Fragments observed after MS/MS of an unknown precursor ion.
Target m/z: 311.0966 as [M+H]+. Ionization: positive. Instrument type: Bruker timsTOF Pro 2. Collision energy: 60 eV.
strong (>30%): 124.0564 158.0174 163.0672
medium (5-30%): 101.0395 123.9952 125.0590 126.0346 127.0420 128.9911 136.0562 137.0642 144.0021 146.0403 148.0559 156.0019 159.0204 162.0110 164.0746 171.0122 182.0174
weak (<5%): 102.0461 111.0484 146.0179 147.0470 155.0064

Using [M+H]+, the arithmetic 311.0966 - 1.0073 gives 310.0893 Da for M.
Mass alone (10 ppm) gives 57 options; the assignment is C15H16ClFN2O2, error +2.9 ppm, RDBE 8.
Product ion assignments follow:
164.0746 C9H9FN2+, loss of C6H8ClO2
163.0672 C9H8FN2+, loss of C6H9ClO2
155.0064 C8H5ClF+, loss of C7H12N2O2
128.9911 C6H3ClF+, loss of C9H14N2O2
Likely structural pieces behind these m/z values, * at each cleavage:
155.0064 *CCc1c(F)cccc1Cl
128.9911 *c1c(F)cccc1Cl
These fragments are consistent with 3-[2-(2-chloro-6-fluorophenyl)ethyl]-5-(oxan-3-yl)-1,2,4-oxadiazole, C15H16ClFN2O2 (Fc1cccc(Cl)c1CCc1noc(C2CCCOC2)n1).
